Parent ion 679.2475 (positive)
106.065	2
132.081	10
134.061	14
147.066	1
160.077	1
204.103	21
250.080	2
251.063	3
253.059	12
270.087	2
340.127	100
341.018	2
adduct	[2M+H]+
formula	C16H16F3N3O2
groups	amide, alcohol, benzene ring, pyrazole, trifluoromethyl
smiles	OC1CC(NC(=O)c2ccc(Cn3ccc(C(F)(F)F)n3)cc2)C1
instrument	Bruker timsTOF Pro 2
collision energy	stepped 20/40/60 eV
ccs	240.5
